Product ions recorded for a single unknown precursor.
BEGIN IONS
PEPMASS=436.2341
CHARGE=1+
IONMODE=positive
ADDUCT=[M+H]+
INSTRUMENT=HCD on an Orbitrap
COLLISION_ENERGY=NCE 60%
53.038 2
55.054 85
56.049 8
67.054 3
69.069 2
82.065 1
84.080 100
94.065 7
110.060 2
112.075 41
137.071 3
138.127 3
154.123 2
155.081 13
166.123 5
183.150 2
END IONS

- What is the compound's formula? C24H29N5O3
- In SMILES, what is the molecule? O=C(Nc1ccccc1)Nc1ccc(NC(=O)N2CCCC(C(=O)NCC3CC3)C2)cc1
- Substance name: N3-(CYCLOPROPYLMETHYL)-N1-{4-[(PHENYLCARBAMOYL)AMINO]PHENYL}PIPERIDINE-1,3-DICARBOXAMIDE
